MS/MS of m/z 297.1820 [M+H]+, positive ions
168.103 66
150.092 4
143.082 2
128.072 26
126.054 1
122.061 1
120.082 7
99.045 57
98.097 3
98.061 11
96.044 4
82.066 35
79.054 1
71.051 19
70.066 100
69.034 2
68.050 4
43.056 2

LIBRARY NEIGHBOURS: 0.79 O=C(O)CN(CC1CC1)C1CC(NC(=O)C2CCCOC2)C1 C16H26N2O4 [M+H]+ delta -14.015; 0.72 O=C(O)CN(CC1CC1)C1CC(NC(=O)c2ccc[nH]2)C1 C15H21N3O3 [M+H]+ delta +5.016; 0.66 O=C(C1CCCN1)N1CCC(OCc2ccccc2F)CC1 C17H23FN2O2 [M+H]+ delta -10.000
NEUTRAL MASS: 296.1736
CANDIDATE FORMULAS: C18H23F3 (-1.6 ppm), C15H24N2O4 (+3.8 ppm), C10H22F2N6O2 (-8.5 ppm); 21 CHNOPSFCl formulas within 10 ppm
FORMULA: C15H24N2O4
PRECURSOR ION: C15H25N2O4+
FRAGMENTS: 168.103 C9H14NO2+, 99.045 C5H7O2+, 70.066 C4H8N+
SMILES: O=C(O)CN(CC1CC1)C1CC(NC(=O)C2CCOC2)C1
INSTRUMENT: Bruker timsTOF Pro 2
COLLISION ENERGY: 40 eV
CCS: 176.5
